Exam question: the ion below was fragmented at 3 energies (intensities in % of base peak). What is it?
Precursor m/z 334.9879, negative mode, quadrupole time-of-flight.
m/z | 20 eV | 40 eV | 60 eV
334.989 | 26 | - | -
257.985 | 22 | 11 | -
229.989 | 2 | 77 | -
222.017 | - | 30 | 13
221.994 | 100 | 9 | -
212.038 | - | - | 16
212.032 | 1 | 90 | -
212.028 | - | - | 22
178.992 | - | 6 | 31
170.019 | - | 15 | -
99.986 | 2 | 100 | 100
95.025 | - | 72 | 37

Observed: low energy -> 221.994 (C8H4ClF3NO-) base peak; high energy -> 99.986 (C3H2NOS-) base peak.
ADDUCT	[M-H]-
FRAGMENTS	221.994 C8H4ClF3NO-; 99.986 C3H2NOS-
FORMULA	C12H8ClF3N2O2S
SMILES	c1cc(C(=O)NCc2csc(=O)[nH]2)c(Cl)cc1C(F)(F)F
